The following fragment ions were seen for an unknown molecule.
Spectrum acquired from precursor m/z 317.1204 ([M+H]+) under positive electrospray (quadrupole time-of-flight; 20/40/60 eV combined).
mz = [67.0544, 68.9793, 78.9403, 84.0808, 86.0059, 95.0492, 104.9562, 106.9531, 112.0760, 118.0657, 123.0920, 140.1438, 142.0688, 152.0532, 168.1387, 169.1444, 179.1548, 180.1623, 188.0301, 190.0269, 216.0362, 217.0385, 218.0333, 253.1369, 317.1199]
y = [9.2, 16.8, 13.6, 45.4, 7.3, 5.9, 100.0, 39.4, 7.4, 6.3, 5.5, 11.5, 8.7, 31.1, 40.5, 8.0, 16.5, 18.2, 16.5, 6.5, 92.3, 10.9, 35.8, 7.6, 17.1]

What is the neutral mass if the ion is [M+H]+? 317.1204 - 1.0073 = 316.1131 Da.
Mass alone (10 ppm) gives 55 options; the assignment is C13H21ClN4OS, error +2.1 ppm, RDBE 5.
Annotated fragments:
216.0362 C8H11ClN3S+, loss of C5H11NO
180.1623 C11H20N2+, loss of C2H2ClN2OS
179.1548 C11H19N2+, loss of C2H3ClN2OS
168.1387 C10H18NO+, loss of C3H4ClN3S
140.1438 C9H18N+, loss of C4H4ClN3OS
84.0808 C5H10N+, loss of C8H12ClN3OS
67.0544 C5H7+, loss of C8H15ClN4OS
Portions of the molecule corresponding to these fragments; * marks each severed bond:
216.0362 *C1(NCc2nnsc2Cl)CCCC1
168.1387 *C1(C(=O)NCC(C)C)CCCC1
84.0808 *NC1(*)CCCC1
67.0544 *C1(*)CCCC1
Identified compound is 1-{[(5-chloro-1,2,3-thiadiazol-4-yl)methyl]amino}-N-(2-methylpropyl)cyclopentane-1-carboxamide; C13H21ClN4OS; CC(C)CNC(=O)C1(NCc2nnsc2Cl)CCCC1
